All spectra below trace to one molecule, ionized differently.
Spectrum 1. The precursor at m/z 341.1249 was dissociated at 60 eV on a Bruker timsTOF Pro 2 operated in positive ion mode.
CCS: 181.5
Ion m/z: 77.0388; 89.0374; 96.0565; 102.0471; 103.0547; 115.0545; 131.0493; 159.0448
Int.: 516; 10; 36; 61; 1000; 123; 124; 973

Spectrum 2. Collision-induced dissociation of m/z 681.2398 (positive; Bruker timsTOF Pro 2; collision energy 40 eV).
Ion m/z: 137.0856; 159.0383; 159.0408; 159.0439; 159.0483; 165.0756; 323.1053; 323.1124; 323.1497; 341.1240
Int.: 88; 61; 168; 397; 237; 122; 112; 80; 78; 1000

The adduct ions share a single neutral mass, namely 340.1176 from 341.1249 as [M+H]+, 340.1163 from 681.2398 as [2M+H]+.
Give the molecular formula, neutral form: C17H16N4O4
Determine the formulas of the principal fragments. from the [2M+H]+ precursor, 341.1240 C17H17N4O4+; 159.0439 C10H7O2+
Structure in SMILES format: Cc1c(C(=O)N2Cc3nnc(C)n3CC2C(=O)O)oc2ccccc12
Substance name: 3-methyl-7-(3-methyl-1-benzofuran-2-carbonyl)-5H,6H,7H,8H-[1,2,4]triazolo[4,3-a]pyrazine-6-carboxylic acid
